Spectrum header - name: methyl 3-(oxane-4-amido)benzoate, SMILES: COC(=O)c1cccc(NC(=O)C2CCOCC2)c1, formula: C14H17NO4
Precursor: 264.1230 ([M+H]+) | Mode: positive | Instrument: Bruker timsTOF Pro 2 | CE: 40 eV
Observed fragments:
75.0240:99[C6H3+] 85.0660:565[C5H9O+] 92.0507:222[C6H6N+] 93.0580:256[C6H7N+] 94.0660:82[C6H8N+] 103.0187:225[C7H3O+] 107.0500:79[C7H7O+] 118.0296:90[C7H4NO+] 119.0132:85[C7H3O2+] 120.0216:171[C7H4O2+] 120.0455:634[C7H6NO+] 135.0448:999[C8H7O2+] 146.0244:109[C8H4NO2+] 150.0556:606[C8H8NO2+] 152.0709:364[C8H10NO2+] 178.0514:156[C9H8NO3+] 178.0869:90[C10H12NO2+] 202.0860:132[C12H12NO2+] 232.0970:136[C13H14NO3+]
CCS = 164.9
